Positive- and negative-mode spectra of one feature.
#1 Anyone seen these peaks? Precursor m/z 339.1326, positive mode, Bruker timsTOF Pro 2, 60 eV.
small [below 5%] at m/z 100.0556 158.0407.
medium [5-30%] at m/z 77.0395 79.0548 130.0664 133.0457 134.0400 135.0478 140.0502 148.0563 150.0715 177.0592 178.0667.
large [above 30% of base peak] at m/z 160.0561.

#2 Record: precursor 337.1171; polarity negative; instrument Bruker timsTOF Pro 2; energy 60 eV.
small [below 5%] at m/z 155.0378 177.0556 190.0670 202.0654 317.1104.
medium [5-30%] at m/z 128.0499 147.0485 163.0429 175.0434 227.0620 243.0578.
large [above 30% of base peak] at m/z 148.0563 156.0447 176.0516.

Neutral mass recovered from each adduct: 338.1253 from 339.1326 as [M+H]+, 338.1244 from 337.1171 as [M-H]-.
1. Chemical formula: C17H17F3N2O2
2. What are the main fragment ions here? from the [M+H]+ precursor, 178.0667 C10H9FNO+, 160.0561 C10H7FN+, 148.0563 C6H8F2NO+, 140.0502 C7H7FNO+, 135.0478 C8H6FN+
3. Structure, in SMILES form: Cc1cc(F)c2nc(O)cc(C(=O)N3CCC(C(F)F)CC3)c2c1
